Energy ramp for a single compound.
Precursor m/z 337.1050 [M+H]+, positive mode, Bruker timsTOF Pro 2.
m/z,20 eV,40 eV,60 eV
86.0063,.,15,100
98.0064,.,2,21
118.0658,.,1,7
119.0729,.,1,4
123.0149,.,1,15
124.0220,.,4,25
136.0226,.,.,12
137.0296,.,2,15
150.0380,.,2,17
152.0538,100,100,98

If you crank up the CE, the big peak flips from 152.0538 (C8H10NS+) to 86.0063 (C3H4NS+).
{"fragments": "152.0538 C8H10NS+; 150.0380 C8H8NS+; 137.0296 C7H7NS+; 136.0226 C7H6NS+; 124.0220 C6H6NS+; 123.0149 C6H5NS+; 98.0064 C4H4NS+; 86.0063 C3H4NS+", "formula": "C16H20N2O2S2", "name": "3-ethyl-N-[1-(1,3-thiazol-2-yl)cyclopentyl]benzene-1-sulfonamide", "smiles": "CCc1cccc(S(=O)(=O)NC2(c3nccs3)CCCC2)c1"}
